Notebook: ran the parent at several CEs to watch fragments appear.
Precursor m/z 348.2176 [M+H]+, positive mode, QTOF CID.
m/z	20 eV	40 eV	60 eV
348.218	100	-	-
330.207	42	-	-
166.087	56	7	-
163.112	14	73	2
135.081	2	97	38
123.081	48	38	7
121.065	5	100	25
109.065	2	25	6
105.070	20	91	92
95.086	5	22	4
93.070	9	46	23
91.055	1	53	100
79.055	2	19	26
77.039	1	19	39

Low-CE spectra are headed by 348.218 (C20H30NO4+); high-CE spectra are headed by 91.055 (C7H7+).
Fragments: 330.207 C20H28NO3+, 166.087 C9H12NO2+, 163.112 C11H15O+, 135.081 C9H11O+, 123.081 C8H11O+, 121.065 C8H9O+, 109.065 C7H9O+, 105.070 C8H9+
Formula: C20H29NO4
Smiles: Cc1ccc(C(C)C)c(OCC(=O)NC2CC(O)C23CCOCC3)c1
Name: N-[(1R,3R)-3-hydroxy-7-oxaspiro[3.5]nonan-1-yl]-2-[5-methyl-2-(propan-2-yl)phenoxy]acetamide
